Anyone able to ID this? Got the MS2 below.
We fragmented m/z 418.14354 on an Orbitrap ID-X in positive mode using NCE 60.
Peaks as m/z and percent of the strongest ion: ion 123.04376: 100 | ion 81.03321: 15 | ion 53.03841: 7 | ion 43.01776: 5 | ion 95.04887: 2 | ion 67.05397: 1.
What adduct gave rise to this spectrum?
[M+H]+
What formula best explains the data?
C20H23N3O5S
Structural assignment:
Cc1cc(C(=O)N2CCN(S(=O)(=O)c3ccc4c(c3)C(=O)NCC4)CC2)c(C)o1
